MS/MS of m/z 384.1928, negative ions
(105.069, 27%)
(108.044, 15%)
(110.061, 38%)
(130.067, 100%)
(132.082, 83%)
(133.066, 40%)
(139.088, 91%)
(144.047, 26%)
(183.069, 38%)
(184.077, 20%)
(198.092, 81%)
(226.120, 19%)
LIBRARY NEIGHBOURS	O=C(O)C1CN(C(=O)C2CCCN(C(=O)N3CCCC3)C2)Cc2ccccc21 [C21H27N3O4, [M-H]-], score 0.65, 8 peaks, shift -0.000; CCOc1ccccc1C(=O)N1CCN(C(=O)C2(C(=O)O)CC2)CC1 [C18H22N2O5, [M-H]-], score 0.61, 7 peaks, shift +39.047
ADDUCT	[M-H]-
NEUTRAL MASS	385.2002
CANDIDATE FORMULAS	C21H27N3O4 (-0.2 ppm), C16H27F4N3O3 (+3.2 ppm), C17H34F2NO2PS (-3.9 ppm), C12H26F3N9S (+4.4 ppm), C9H24F5N9O2 (+7.2 ppm); 60 CHNOPSFCl formulas within 10 ppm
FORMULA	C21H27N3O4
FRAGMENTS	184.077 C12H10NO-; 144.047 C9H6NO-; 139.088 C7H11N2O-; 133.066 C9H9O-; 132.082 C9H10N-; 130.067 C9H8N-; 110.061 C6H8NO-
GROUPS	carboxylic acid; amide; urea; benzene ring; piperidine; pyrrolidine
SMILES	O=C(O)c1cccc2c1CCN(C(=O)C1CCCN(C(=O)N3CCCC3)C1)C2
INSTRUMENT	Bruker timsTOF Pro 2
COLLISION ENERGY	60 eV
CCS	216.3
